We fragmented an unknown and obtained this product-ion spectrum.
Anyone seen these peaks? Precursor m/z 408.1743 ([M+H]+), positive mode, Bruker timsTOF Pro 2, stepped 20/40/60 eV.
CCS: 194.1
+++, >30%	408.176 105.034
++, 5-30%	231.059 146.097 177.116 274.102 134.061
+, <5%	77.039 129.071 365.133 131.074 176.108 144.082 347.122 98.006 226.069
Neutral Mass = 407.1667
Precursor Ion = C23H26N3O2S+
Fragments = 274.102 C14H16N3OS+, 231.059 C12H11N2OS+, 177.116 C11H15NO+, 146.097 C10H12N+, 105.034 C7H5O+
Diagnostic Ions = 105.034 = benzoyl, 77.039 = phenyl
Formula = C23H25N3O2S
Groups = amide; tertiary amine; benzene ring; morpholine; thiazole
Smiles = c1cccc(C(=O)NCc2nc(CN3CCOC(C)(c4ccccc4)C3)cs2)c1
